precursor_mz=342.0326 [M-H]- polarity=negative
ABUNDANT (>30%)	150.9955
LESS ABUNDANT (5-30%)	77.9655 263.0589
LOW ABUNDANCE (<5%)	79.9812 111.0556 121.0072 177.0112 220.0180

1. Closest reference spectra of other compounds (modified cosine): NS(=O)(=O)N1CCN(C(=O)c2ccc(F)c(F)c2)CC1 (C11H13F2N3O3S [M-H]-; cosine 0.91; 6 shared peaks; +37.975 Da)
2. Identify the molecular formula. C13H14ClN3O4S
3. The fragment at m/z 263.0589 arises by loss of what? HNO2S
4. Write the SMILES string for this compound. N1(S(N)(=O)=O)CCN(C(=O)c2cc3cc(Cl)ccc3o2)CC1
5. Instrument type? Bruker timsTOF Pro 2
6. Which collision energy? 40 eV
7. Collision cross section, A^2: 183.6
